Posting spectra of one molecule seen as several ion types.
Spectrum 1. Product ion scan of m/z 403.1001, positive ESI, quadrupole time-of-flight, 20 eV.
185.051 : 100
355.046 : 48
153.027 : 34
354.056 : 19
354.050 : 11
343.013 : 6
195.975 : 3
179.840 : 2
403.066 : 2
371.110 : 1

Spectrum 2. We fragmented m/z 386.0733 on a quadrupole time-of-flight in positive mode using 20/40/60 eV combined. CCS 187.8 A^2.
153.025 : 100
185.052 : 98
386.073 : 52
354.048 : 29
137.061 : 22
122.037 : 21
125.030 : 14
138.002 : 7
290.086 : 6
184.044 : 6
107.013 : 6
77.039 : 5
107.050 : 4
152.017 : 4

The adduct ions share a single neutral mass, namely 385.0663 from 403.1001 as [M+NH4]+, 385.0660 from 386.0733 as [M+H]+.
Question: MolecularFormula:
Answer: C16H19NO6S2
Question: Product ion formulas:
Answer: from the [M+H]+ precursor, 354.048 C15H16NO5S2+, 185.052 C8H11NO2S+, 153.025 C7H7NOS+, 137.061 C8H9O2+, 122.037 C7H6O2+
Question: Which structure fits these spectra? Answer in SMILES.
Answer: COC(=O)c1c(NS(=O)(=O)c2cc(OC)cc(OC)c2)sc(C)c1C
